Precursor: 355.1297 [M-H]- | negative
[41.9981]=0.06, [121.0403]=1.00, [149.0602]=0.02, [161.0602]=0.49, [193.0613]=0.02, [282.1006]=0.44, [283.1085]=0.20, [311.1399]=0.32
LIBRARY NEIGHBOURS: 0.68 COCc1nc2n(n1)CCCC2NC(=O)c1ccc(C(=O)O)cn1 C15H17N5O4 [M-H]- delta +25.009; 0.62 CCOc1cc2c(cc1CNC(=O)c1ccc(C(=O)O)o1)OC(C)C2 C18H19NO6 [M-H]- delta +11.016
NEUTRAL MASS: 356.1372
CANDIDATE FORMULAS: C19H20N2O5 (-0.7 ppm), C22H25ClS (+1.2 ppm), C13H21N6O4P (+2.2 ppm), C12H23ClF2N6S (+2.3 ppm); 37 CHNOPSFCl formulas within 5 ppm
FORMULA: C19H20N2O5
NEUTRAL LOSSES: CO2 (carbon dioxide) to 311.1399
SMILES: CCOc1cc2c(cc1CNC(=O)c1cccc(C(=O)O)n1)OC(C)C2
INSTRUMENT: Orbitrap ID-X
COLLISION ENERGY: NCE 30%
